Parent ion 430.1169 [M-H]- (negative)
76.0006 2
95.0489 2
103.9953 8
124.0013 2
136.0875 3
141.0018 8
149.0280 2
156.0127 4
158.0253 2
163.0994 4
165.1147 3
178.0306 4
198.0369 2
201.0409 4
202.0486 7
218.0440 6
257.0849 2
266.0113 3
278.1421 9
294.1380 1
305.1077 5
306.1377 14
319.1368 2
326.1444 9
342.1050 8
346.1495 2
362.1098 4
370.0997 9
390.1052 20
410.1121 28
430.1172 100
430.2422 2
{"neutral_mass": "431.1239", "candidate_formulas": "C17H20F3N5O3S (+0.7 ppm), C16H22ClF4N3O4 (+1.6 ppm), C11H26Cl2F3N7OS (-1.6 ppm), C14H27ClN3O8P (+4.1 ppm), C11H23Cl2N9O5 (+9.9 ppm); 224 CHNOPSFCl formulas within 10 ppm", "formula": "C17H20F3N5O3S", "groups": "amide; sulfonamide; benzene ring; piperidine; trifluoromethyl", "smiles": "Cc1nc(C2CCCN(S(=O)(=O)c3ccc(C(=O)NCC(F)(F)F)cc3)C2)n[nH]1", "instrument": "Bruker timsTOF Pro 2", "collision_energy": "stepped 20/40/60 eV", "ccs": "185.1"}
